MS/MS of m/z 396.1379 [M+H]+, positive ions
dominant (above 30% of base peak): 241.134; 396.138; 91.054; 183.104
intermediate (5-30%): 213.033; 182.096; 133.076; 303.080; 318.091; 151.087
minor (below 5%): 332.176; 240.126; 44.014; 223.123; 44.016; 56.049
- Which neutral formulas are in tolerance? C11H26ClN3O10 (-0.1 ppm), C21H21N3O3S (+0.7 ppm), C13H25F3NO7P (-3.7 ppm); 68 CHNOPSFCl formulas within 5 ppm
- Molecular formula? C21H21N3O3S
- Proposed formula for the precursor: C21H22N3O3S+
- Which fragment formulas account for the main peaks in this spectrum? 318.091 C15H16N3O3S+, 303.080 C15H15N2O3S+, 213.033 C8H9N2O3S+, 182.096 C13H12N+, 151.087 C8H11N2O+, 133.076 C8H9N2+, 91.054 C7H7+
- Which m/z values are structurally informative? 91.054 = benzyl/tropylium
- IHD? 13
- Deduced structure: O=C1NCCCn2cc(S(=O)(=O)N(Cc3ccccc3)c3ccccc3)cc21
- Common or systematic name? N-BENZYL-1-OXO-N-PHENYL-1H,2H,3H,4H,5H-PYRROLO[1,2-A][1,4]DIAZEPINE-8-SULFONAMIDE
- Instrument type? Orbitrap ID-X
- Collision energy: NCE 20
